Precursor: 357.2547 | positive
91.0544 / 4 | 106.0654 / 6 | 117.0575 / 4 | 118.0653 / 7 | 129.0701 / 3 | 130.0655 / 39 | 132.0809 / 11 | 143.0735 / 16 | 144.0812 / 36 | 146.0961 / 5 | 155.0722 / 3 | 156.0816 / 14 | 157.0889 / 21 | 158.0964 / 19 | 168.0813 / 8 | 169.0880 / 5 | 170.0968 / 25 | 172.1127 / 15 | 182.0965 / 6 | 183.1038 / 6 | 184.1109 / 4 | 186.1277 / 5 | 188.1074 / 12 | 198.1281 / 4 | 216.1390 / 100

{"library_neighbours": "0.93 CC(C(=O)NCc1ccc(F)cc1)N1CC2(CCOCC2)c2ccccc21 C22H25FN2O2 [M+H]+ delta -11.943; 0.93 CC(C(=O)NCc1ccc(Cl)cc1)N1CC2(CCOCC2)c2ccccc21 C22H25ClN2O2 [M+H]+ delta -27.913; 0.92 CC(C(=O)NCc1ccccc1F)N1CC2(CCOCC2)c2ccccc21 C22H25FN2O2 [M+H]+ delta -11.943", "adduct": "[M+H]+", "neutral_mass": "356.2464", "formula": "C22H32N2O2", "precursor_ion": "C22H33N2O2+", "fragments": "216.1390 C14H18NO+; 144.0812 C10H10N+; 130.0655 C9H8N+", "rdbe": "8", "smiles": "CC1CCC(NC(=O)C(C)N2CC3(CCOCC3)c3ccccc32)CC1", "name": "2-{1,2-dihydrospiro[indole-3,4'-oxan]-1-yl}-N-(4-methylcyclohexyl)propanamide", "instrument": "Bruker timsTOF Pro 2", "collision_energy": "60 eV", "ccs": "195.6"}
